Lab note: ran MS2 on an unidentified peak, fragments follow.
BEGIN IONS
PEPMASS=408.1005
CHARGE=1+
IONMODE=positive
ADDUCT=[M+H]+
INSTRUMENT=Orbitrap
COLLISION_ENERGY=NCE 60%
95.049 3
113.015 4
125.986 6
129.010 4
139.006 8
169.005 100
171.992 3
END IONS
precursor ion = C20H20ClFNO5+
formula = C20H19ClFNO5
smiles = COC(=O)C1CC(Oc2ccccc2F)CN1C(=O)c1cc(Cl)ccc1OC
